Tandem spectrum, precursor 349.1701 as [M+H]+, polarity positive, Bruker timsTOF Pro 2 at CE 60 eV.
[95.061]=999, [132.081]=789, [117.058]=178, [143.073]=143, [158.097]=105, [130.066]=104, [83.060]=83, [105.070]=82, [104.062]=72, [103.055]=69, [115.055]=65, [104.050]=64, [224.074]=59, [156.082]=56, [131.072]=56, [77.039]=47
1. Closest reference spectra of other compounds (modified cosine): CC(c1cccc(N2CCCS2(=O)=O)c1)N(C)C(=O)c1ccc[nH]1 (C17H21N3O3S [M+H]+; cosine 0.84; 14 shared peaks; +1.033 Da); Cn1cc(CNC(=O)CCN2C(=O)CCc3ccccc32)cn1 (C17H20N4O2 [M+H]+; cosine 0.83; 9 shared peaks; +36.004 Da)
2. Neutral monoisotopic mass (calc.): 348.1620
3. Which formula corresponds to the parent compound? C17H24N4O2S
4. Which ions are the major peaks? 158.097 C11H12N+, 143.073 C10H9N+, 132.081 C9H10N+, 130.066 C9H8N+, 117.058 C8H7N+, 105.070 C8H9+, 95.061 C5H7N2+, 83.060 C4H7N2+
5. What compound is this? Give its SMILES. CC(c1cccc(N2CCCS2(=O)=O)c1)N(C)Cc1nccn1C
